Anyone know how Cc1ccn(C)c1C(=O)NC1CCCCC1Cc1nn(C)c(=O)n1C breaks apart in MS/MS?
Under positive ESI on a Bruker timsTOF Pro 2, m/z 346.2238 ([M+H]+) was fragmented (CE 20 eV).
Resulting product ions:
96.0808  237 <C6H10N+>
122.0602  764 <C7H8NO+>
208.1448  233 <C11H18N3O+>
251.1507  999 <C12H19N4O2+>
346.2240  155 <C18H28N5O2+>
Collision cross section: 185.0
